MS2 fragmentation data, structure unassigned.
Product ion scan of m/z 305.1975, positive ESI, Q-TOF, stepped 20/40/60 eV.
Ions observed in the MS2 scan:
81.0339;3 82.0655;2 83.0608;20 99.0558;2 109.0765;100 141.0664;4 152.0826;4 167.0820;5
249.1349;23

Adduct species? [M+H]+. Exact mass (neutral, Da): 304.1899. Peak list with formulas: 249.1349 C12H17N4O2+, 167.0820 C8H11N2O2+, 141.0664 C6H9N2O2+, 109.0765 C6H9N2+, 83.0608 C4H7N2+. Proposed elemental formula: C16H24N4O2. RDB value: 7. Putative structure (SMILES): O=C(NCc1ccco1)NC(C)c1cn(C(C)(C)C)nc1C.
